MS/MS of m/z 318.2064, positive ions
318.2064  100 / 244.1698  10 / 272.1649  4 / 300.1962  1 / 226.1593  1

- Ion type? [M+H]+
- Neutral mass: 317.1991
- Which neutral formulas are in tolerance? C19H27NO3 (+0.1 ppm), C9H25F2N7O3 (+1.4 ppm), C14H28ClN5O (+2.8 ppm), C16H28FNO4 (-3.5 ppm), C12H24FN7O2 (+5.0 ppm); 9 CHNOPSFCl formulas within 5 ppm
- Empirical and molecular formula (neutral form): C19H27NO3
- Product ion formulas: 272.1649 C17H22NO2+, 244.1698 C16H22NO+
- Structure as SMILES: CCOC(=O)C12CCC(O)CC1CCN(Cc1ccccc1)C2
- MS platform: Orbitrap ID-X
- Collision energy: NCE 20
